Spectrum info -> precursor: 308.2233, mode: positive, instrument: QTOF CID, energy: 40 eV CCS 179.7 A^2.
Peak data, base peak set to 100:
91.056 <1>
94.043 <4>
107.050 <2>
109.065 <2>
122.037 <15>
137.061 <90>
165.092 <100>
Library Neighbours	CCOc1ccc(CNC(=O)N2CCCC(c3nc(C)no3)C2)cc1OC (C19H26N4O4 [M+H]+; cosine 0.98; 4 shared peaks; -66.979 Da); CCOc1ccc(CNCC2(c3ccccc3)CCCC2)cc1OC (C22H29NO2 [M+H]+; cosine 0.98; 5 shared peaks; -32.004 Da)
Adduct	[M+H]+
Formula	C18H29NO3
Fragments	165.092 C10H13O2+; 137.061 C8H9O2+; 122.037 C7H6O2+; 94.043 C6H6O+
Smiles	CCOc1cc(CNCC2CCOC2C(C)C)ccc1OC
